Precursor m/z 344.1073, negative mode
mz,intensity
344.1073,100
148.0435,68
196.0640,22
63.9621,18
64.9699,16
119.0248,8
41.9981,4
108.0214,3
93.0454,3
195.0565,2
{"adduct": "[M-H]-", "formula": "C17H19N3O3S", "diagnostic_ions": "41.9981 = cyanate", "smiles": "O=C(Nc1cccnc1)c1cccc(S(=O)(=O)N2CCCCC2)c1", "instrument": "Orbitrap ID-X", "collision_energy": "merged NCE 20/45/60"}
